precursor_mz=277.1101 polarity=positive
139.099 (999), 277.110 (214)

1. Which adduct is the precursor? [M+H]+
2. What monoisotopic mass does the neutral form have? 276.1023
3. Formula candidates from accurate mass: C12H20O5S (-1.2 ppm), C13H13FN4O2 (+2.1 ppm), C12H17FO6 (+6.9 ppm); 26 CHNOPSFCl formulas within 10 ppm
4. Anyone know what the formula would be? C13H13FN4O2
5. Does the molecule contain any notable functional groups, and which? amide; phenol; benzene ring; aryl fluoride
6. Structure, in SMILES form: O=C(Nc1nnc2n1CCCC2)c1c(O)cccc1F
7. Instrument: Bruker timsTOF Pro 2
8. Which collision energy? 20 eV
9. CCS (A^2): 157.7
